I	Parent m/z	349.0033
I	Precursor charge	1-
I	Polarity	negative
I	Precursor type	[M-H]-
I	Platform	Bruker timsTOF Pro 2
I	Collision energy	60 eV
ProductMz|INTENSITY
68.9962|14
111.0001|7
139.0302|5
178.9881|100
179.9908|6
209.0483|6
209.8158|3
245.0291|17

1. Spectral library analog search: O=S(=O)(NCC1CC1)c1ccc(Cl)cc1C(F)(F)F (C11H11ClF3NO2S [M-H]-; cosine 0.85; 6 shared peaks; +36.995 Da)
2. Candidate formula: C13H10ClF3N2O2S
3. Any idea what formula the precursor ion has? C13H9ClF3N2O2S-
4. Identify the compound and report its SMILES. O=S(=O)(NCc1ccccn1)c1ccc(Cl)cc1C(F)(F)F
